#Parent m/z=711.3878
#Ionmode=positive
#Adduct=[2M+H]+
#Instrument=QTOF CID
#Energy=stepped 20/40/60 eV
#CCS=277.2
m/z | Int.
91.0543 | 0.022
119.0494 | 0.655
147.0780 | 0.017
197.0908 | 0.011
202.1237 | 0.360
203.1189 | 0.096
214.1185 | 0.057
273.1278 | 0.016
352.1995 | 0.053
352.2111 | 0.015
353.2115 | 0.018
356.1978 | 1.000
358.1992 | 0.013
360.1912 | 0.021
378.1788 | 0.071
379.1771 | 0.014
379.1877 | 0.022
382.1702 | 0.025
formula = C20H25N3O3
fragments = 356.1978 C20H26N3O3+; 203.1189 C12H15N2O+; 202.1237 C13H16NO+; 119.0494 C8H7O+
smiles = c1ccc(C)cc1C(=O)N1CCCCC1c1nnc(C2CCOCC2)o1
